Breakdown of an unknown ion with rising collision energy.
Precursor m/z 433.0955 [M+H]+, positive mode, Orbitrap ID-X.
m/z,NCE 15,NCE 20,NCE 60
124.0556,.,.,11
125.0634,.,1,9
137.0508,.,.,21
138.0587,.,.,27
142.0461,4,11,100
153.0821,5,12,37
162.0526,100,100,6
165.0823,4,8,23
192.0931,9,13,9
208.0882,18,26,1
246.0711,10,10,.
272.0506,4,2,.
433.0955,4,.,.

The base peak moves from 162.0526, C7H7F3N+, at the lowest energy to 142.0461, C7H6F2N+, at the highest.
Question: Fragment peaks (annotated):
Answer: 208.0882 C10H11FN3O+; 192.0931 C10H11FN3+; 165.0823 C9H10FN2+; 162.0526 C7H7F3N+; 153.0821 C8H10FN2+; 142.0461 C7H6F2N+; 137.0508 C7H6FN2+; 124.0556 C7H7FN+
Question: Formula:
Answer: C17H16F4N4O3S
Question: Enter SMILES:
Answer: c1ccc(C(F)(F)F)c(NC(=O)NCCN2c3cc(F)ccc3N(C)S2(=O)=O)c1
